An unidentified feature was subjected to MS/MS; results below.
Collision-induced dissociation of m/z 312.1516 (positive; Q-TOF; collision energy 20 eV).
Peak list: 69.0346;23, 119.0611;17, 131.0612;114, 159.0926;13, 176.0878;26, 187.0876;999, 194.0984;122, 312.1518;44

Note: [M+H]+ assumed; M = 312.1516 - 1.0073 = 311.1443 Da.
27 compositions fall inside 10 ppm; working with C18H18FN3O (+3.0 ppm; RDBE 11).
Annotated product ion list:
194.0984 C11H13FNO+, loss of C7H6N2
187.0876 C11H11N2O+, loss of C7H8FN
Likely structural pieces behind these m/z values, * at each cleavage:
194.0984 *CC(C)C(=O)Nc1cc(F)ccc1C
187.0876 *C(=O)C(C)Cn1ncc2ccccc21
Spectrum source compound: Cc1ccc(F)cc1NC(=O)C(C)Cn1ncc2ccccc21, C18H18FN3O.
